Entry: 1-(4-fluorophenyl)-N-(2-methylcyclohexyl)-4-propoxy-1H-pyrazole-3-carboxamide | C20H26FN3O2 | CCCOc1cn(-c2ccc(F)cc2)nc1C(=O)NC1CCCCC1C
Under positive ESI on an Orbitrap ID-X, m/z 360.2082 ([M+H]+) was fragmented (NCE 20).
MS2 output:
>30%: 247.0877 [C13H12FN2O2+],360.2077 [C20H27FN3O2+]
5-30%: 264.1143 [C13H15FN3O2+]
<5%: 265.0984 [C16H13N2O2+]
